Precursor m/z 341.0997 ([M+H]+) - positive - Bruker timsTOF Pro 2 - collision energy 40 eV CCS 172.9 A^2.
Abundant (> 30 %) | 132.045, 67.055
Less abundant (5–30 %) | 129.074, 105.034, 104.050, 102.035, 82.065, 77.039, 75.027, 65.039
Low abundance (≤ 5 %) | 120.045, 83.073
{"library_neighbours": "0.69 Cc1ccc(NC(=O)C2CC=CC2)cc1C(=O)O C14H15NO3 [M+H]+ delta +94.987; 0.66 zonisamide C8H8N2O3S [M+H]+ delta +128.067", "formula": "C15H20N2O3S2", "rdbe": "7", "smiles": "CCSC1CCC(NS(=O)(=O)Cc2noc3ccccc23)C1"}
